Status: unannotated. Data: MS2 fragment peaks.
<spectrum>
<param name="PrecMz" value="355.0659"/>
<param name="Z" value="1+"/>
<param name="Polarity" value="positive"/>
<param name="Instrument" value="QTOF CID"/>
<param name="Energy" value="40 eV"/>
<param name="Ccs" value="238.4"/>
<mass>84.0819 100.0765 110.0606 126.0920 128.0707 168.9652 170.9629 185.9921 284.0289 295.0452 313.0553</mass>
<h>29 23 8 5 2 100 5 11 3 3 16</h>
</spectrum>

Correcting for [M+H]+, the parent compound comes out at 355.0659 - 1.0073 = 354.0586 Da.
The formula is C15H19BrN2O3 (+2.0 ppm, RDBE 7).
Proposed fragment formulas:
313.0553 C13H18BrN2O2+, loss of ketene (C2H2O)
185.9921 C7H9BrN+, loss of C8H11NO3
168.9652 C7H6Br+, loss of C8H14N2O3
126.0920 C7H12NO+, loss of C8H8BrNO2
110.0606 C6H8NO+, loss of C9H12BrNO2
100.0765 C5H10NO+, loss of C10H10BrNO2
84.0819 C5H10N+, loss of C10H10BrNO3; tetrahydropyridinium (piperidine type)
Fragmentation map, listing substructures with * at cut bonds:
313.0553 *N1CCCC(O)(C(=O)NCc2ccccc2Br)C1
185.9921 *NCc1ccccc1Br
168.9652 *Cc1ccccc1Br
126.0920 *C1(*)CCCN(C(C)=O)C1
So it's CC(=O)N1CCCC(O)(C(=O)NCc2ccccc2Br)C1, which fits C15H19BrN2O3.
